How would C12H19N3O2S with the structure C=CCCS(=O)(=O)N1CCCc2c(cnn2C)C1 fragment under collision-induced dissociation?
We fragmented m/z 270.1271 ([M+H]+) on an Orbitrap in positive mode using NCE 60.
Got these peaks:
| m/z | rel_int |
| ----- | ----- |
| 44.0494 | 23 |
| 55.0540 | 98 |
| 68.0492 | 23 |
| 81.0445 | 16 |
| 94.0649 | 22 |
| 95.0602 | 30 |
| 96.0806 | 25 |
| 107.0602 | 21 |
| 109.0759 | 94 |
| 119.0603 | 25 |
| 121.0759 | 48 |
| 122.0712 | 43 |
| 123.0916 | 72 |
| 133.0760 | 28 |
| 136.0869 | 71 |
| 150.1027 | 100 |
